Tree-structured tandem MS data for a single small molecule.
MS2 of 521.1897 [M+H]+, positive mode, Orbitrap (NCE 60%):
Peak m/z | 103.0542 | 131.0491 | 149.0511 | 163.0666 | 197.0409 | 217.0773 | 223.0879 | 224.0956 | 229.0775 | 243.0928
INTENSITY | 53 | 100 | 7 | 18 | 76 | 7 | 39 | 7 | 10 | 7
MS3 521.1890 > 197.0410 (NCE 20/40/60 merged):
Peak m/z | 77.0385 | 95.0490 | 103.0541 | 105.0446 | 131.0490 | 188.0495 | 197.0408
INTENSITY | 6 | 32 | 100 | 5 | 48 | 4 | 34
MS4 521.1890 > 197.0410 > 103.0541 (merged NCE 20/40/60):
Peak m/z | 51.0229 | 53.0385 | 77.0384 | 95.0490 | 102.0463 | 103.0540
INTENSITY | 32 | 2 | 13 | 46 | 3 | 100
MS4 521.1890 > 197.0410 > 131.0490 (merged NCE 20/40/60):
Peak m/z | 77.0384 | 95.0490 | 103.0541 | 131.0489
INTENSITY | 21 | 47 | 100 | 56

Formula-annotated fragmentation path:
C26H28F3N2O6+ -(C16H21FN2O4)-> C10H7F2O2+ -(C2F2O2)-> C8H7+
C26H28F3N2O6+ -(C16H21FN2O4)-> C10H7F2O2+ -(CF2O)-> C9H7O+
Q: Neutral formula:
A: C26H27F3N2O6
Q: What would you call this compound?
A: Tezacaftor
Q: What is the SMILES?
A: CC(C)(CO)c1cc2cc(NC(=O)C3(c4ccc5c(c4)OC(F)(F)O5)CC3)c(F)cc2n1CC(O)CO
